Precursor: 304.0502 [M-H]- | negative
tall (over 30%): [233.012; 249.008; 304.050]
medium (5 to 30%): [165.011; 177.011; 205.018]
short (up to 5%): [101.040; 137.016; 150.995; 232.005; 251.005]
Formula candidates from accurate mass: C8H15F3N3O2PS (0.0 ppm), C14H12ClN3O3 (+2.5 ppm), C14H12ClF4N (-6.4 ppm), C10H16N3O4PS (-8.0 ppm), C9H10ClF2N7O (-9.4 ppm); 61 CHNOPSFCl formulas within 10 ppm
What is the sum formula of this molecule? C14H12ClN3O3
Assigned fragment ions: 177.011 C10H6ClO-; 165.011 C9H6ClO-; 137.016 C8H6Cl-
Loss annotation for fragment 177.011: C4H5N3O2
Name: 5-chloro-N-(4-ethyl-1,2,5-oxadiazol-3-yl)-3-methyl-1-benzofuran-2-carboxamide
Structure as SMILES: CCc1nonc1NC(=O)c1oc2ccc(Cl)cc2c1C
MS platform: Bruker timsTOF Pro 2
CE: stepped 20/40/60 eV
Collision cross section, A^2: 170.3
